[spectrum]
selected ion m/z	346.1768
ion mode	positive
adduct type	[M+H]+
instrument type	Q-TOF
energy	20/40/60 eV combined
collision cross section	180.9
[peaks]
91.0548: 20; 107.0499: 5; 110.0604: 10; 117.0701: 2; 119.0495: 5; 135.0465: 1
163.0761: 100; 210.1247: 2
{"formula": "C18H23N3O4", "smiles": "Cc1noc(C)c1CN(C)C(=O)NC(C)c1ccc2c(c1)OCCO2", "name": "1-[1-(2,3-dihydro-1,4-benzodioxin-6-yl)ethyl]-3-[(3,5-dimethyl-1,2-oxazol-4-yl)methyl]-3-methylurea"}
